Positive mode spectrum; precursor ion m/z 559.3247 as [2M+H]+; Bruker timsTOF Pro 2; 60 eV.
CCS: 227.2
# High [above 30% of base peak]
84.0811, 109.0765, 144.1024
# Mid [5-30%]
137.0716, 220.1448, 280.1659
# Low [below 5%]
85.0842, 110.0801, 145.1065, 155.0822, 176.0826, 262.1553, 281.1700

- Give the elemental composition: C14H21N3O3
- 2D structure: Cc1n[nH]c(C)c1CC(=O)N1CCCCC1CC(=O)O
